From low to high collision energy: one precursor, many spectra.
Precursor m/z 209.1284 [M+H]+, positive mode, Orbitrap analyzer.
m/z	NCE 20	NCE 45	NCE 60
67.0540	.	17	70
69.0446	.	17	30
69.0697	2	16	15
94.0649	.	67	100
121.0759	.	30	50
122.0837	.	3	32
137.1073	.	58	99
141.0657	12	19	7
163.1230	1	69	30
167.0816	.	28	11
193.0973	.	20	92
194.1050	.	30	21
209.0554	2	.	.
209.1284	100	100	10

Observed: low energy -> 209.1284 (C11H17N2O2+) base peak; high energy -> 94.0649 (C6H8N+) base peak.
FRAGMENTS: 194.1050 C10H14N2O2+, 193.0973 C10H13N2O2+, 167.0816 C8H11N2O2+, 163.1230 C10H15N2+, 137.1073 C8H13N2+, 122.0837 C7H10N2+, 121.0759 C7H9N2+, 94.0649 C6H8N+
FORMULA: C11H16N2O2
SMILES: CC(C)c1nc2c([nH]1)CC(C(=O)O)CC2
